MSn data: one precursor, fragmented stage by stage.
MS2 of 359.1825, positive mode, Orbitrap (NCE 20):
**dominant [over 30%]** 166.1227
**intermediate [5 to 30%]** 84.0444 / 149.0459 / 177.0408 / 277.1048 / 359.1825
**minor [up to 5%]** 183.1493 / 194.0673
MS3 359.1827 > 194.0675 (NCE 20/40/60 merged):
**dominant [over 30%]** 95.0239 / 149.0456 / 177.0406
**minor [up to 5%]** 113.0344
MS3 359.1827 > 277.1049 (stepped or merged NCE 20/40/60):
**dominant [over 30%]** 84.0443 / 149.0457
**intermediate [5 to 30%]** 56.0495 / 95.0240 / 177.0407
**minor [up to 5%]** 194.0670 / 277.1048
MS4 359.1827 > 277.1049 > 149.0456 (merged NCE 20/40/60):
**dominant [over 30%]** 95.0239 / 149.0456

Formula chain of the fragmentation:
C17H23N6O3+ -(C10H15NO)-> C7H8N5O2+
C17H23N6O3+ -(C6H10)-> C11H13N6O3+ -(C5H8N2O2)-> C6H5N4O+
Adduct	[M+H]+
Formula	C17H22N6O3
Smiles	O=C(Cn1ncn2nccc2c1=O)NC1CC(=O)N(C2CCCCC2)C1
Name	N-(1-cyclohexyl-5-oxopyrrolidin-3-yl)-2-{4-oxo-4H,5H-pyrazolo[1,5-d][1,2,4]triazin-5-yl}acetamide
